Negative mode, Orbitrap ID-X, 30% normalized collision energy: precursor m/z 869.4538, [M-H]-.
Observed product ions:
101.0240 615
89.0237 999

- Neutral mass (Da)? 870.4613
- Best-fit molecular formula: C44H70O17
- Composition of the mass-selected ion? C44H69O17-
- Proposed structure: CC1CCC2(OC1)OC1CC3C4CC=C5CC(OC6OC(CO)C(OC7OCC(O)C(O)C7O)C(O)C6OC6OC(C)C(O)C(O)C6O)CCC5(C)C4CCC3(C)C1(O)C2C
- Substance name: 17-Hydroxy sprengerinin C
